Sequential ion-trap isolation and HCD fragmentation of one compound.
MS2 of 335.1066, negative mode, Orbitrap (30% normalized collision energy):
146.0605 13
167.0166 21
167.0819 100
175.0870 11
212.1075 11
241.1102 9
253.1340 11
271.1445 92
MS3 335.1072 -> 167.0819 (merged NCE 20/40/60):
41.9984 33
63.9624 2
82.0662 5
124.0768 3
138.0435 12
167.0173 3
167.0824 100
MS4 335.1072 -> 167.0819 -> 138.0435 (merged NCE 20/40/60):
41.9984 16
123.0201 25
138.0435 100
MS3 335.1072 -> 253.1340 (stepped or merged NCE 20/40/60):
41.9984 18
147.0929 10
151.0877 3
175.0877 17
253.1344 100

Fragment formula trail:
C16H19N2O4S- -(C8H8O2S)-> C8H11N2O2- -(C2H5)-> C6H6N2O2-
C16H19N2O4S- -(H2O3S)-> C16H17N2O-
1. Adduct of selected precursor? [M-H]-
2. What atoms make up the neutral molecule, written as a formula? C16H20N2O4S
3. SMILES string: CNC(=O)C1(NC(=O)C2Cc3ccccc3S2(=O)=O)CCCC1
